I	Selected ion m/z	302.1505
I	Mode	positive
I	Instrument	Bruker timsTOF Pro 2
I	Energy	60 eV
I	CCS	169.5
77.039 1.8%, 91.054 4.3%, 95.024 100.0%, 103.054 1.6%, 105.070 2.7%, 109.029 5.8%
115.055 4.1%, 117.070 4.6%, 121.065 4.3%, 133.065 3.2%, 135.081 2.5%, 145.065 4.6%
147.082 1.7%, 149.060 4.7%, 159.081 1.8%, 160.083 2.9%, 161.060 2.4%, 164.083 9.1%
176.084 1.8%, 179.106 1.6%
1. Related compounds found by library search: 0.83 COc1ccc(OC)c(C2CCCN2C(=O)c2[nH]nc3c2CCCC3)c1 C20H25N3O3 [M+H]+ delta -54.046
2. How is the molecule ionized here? [M+H]+
3. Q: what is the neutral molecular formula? C16H19N3O3
4. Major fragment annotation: 164.083 C8H10N3O+, 149.060 C9H9O2+, 95.024 C4H3N2O+
5. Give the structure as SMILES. COc1cc2c(cc1OC)CCN(C(=O)c1cc[nH]n1)CC2
